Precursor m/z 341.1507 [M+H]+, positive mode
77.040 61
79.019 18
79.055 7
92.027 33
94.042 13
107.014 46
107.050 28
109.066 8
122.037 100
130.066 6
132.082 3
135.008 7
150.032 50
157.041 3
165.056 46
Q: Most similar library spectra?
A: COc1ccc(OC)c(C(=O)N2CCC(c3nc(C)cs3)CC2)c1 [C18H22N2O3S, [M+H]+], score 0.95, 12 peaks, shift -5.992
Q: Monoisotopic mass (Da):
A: 340.1423
Q: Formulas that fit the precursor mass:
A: C19H20N2O4 (+3.3 ppm), C17H17FN6O (-4.0 ppm), C16H30ClFS2 (-8.0 ppm); 61 CHNOPSFCl formulas within 10 ppm
Q: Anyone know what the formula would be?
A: C19H20N2O4
Q: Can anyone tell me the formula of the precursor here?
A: C19H21N2O4+
Q: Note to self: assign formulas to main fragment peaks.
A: 165.056 C9H9O3+; 122.037 C7H6O2+; 107.050 C7H7O+; 92.027 C6H4O+; 77.040 C6H5+
Q: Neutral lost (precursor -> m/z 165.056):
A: C10H12N2O
Q: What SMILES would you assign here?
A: COc1ccc(OC)c(C(=O)N2CCCc3c(C(N)=O)cccc32)c1
Q: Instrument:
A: Bruker timsTOF Pro 2
Q: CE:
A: 60 eV
Q: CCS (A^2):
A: 176.5
